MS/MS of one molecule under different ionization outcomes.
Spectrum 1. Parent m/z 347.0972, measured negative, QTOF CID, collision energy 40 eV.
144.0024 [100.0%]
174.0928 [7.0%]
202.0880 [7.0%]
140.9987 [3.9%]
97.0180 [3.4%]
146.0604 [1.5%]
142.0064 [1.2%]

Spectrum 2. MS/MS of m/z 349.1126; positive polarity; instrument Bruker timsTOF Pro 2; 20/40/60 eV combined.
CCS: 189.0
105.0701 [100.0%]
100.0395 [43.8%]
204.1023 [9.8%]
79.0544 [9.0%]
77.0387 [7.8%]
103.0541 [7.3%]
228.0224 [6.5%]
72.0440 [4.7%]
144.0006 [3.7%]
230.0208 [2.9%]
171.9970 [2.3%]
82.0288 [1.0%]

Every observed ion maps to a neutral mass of 348.1045 from 347.0972 as [M-H]-, 348.1053 from 349.1126 as [M+H]+.
FORMULA: C18H18ClFN2O2
FRAGMENTS: from the [M-H]- precursor, 202.0880 C12H12NO2-; 174.0928 C11H12NO-; 144.0024 C6H4ClFN-
SMILES: CC(NC(=O)CCC(=O)Nc1cccc(Cl)c1F)c1ccccc1
NAME: N-(3-chloro-2-fluorophenyl)-N'-(1-phenylethyl)butanediamide
